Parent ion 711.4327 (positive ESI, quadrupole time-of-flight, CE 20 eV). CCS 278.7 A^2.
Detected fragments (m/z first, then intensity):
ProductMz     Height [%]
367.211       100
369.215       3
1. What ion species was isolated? [2M+Na]+
2. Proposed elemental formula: C19H28N4O2
3. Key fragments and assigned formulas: 367.211 C19H28N4NaO2+
